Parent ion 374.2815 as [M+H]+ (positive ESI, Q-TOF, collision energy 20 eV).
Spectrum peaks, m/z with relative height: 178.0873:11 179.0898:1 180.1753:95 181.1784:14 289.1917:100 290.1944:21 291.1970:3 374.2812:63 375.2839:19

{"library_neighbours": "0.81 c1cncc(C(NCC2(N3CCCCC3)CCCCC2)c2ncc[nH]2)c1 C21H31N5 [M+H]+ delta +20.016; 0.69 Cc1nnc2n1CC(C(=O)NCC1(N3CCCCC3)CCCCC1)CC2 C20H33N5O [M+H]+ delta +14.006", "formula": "C22H35N3O2", "smiles": "CNC(=O)COc1ccccc1CNCC1(N2CCCCC2)CCCCC1"}
